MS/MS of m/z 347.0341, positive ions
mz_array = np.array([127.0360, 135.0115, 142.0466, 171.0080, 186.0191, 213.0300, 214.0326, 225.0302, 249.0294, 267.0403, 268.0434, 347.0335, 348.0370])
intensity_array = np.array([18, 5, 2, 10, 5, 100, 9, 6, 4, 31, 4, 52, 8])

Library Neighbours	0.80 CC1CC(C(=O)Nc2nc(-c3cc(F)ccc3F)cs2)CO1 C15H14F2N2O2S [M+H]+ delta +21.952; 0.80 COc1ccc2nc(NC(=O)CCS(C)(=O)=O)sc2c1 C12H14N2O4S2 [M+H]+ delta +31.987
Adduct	[M+H]+
Candidate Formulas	C13H12F2N2O3S2 (+3.1 ppm), C11H3F5N6O2 (+8.8 ppm), C11H12FN4O4PS (-9.4 ppm); 138 CHNOPSFCl formulas within 10 ppm
Formula	C13H12F2N2O3S2
Fragments	267.0403 C12H9F2N2OS+, 249.0294 C12H7F2N2S+, 135.0115 C4H7O3S+
Rdbe	8
Smiles	CS(=O)(=O)CCC(=O)Nc1nc(-c2ccc(F)c(F)c2)cs1
Instrument	Bruker timsTOF Pro 2
Collision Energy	20/40/60 eV combined
Ccs	173.3
